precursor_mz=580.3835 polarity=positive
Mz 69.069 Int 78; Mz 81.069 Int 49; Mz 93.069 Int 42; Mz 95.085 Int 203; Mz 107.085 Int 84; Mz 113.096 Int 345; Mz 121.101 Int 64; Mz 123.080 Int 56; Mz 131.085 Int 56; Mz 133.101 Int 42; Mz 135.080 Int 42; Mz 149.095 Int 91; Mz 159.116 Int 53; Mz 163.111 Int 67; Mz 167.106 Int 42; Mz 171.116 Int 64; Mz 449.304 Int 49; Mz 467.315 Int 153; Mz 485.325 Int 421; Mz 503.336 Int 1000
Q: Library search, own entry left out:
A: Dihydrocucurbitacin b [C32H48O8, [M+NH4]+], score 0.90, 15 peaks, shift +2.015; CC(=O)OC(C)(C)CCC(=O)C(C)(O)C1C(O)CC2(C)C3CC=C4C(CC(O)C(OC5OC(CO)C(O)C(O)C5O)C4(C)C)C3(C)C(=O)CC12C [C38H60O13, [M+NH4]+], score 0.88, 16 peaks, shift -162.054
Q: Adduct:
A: [M+NH4]+
Q: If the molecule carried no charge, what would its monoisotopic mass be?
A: 562.3506
Q: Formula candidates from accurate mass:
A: C21H52ClFN10S2 (+1.1 ppm), C32H50O8 (-1.6 ppm), C27H54Cl2F2N2O3 (+3.1 ppm); 94 CHNOPSFCl formulas within 5 ppm
Q: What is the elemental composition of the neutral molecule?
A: C32H50O8
Q: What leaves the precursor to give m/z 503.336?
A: C2H7NO2
Q: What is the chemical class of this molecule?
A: Lipids and lipid-like molecules > Steroids and steroid derivatives > Cucurbitacins
Q: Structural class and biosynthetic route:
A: Terpenoids > Triterpenoids
Q: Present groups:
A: ester, ketone, alcohol, steroid-type tetracycle
Q: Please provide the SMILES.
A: CC(=O)OC(C)(C)CCC(=O)C(C)(O)C1C(O)CC2(C)C3CC=C4C(CC(O)C(O)C4(C)C)C3(C)C(=O)CC12C
Q: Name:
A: Cucurbitacin IIa
Q: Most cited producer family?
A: Cucurbitaceae
Q: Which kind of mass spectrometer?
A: Orbitrap ID-X
Q: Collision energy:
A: stepped or merged NCE 15/20/60
